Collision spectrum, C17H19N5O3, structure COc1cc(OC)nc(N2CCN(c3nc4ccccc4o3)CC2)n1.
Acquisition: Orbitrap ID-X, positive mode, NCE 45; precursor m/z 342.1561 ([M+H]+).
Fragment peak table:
tall: 161.0710; 182.0926; 208.1083 | medium: 167.0690; 193.0846; 209.1037 | short: 139.0740; 342.1563
